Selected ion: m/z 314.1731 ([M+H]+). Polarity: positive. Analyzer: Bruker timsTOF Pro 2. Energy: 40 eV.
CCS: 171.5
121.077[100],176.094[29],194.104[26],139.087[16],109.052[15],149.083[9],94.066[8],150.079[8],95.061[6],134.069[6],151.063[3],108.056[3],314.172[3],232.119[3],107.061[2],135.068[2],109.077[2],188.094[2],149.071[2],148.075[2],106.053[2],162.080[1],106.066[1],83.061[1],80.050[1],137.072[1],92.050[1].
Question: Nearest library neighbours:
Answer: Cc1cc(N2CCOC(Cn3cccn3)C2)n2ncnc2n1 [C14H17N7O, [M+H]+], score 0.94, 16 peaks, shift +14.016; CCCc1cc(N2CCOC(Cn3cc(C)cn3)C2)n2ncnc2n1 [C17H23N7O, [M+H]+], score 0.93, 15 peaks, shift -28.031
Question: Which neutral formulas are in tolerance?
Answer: C15H19N7O (+2.3 ppm), C11H27N3O5S (-4.2 ppm), C12H23N7OS (-8.5 ppm), C12H29ClN3O2P (-8.8 ppm); 30 CHNOPSFCl formulas within 10 ppm
Question: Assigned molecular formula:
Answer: C15H19N7O
Question: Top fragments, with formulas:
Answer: 194.104 C8H12N5O+; 176.094 C8H10N5+; 139.087 C7H11N2O+; 121.077 C7H9N2+; 94.066 C6H8N+
Question: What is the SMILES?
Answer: c1(C)cc(N2CCOC(Cn3cc(C)cn3)C2)n2ncnc2n1
